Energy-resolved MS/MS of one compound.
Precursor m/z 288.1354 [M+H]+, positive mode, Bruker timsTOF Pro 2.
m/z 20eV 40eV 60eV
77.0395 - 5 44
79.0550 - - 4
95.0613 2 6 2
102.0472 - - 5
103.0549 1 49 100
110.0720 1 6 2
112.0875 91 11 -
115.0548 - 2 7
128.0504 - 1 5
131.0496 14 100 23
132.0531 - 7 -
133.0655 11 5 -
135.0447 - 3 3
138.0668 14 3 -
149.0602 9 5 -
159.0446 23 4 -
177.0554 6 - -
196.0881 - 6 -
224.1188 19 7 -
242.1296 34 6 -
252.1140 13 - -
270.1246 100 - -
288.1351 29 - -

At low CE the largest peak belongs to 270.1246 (C15H16N3O2+); by high CE, 103.0549 (C8H7+) is largest.
1. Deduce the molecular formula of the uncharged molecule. C15H17N3O3
2. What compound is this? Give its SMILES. CCn1cc(NC(=O)CCc2ccccc2C(=O)O)cn1
